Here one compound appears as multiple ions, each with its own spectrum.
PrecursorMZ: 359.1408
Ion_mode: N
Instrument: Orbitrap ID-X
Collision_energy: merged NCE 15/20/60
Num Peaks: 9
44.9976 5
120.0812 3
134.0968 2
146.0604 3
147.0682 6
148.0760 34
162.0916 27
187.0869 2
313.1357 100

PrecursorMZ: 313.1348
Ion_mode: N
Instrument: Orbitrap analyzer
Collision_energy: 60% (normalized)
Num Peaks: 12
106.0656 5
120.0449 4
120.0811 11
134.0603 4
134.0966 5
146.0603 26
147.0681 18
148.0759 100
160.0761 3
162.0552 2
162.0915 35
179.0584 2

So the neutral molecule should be 314.1426 from 359.1408 as [M+HCOO]-, 314.1421 from 313.1348 as [M-H]-.
- Best-fit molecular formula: C18H19FN2O2
- Peak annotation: from the [M-H]- precursor, 162.0915 C10H12NO-; 148.0759 C9H10NO-; 147.0681 C9H9NO-; 146.0603 C9H8NO-; 120.0811 C8H10N-
- Structure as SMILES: c1cnc2c(c1OCC(=O)NCc1ccccc1F)CCCC2
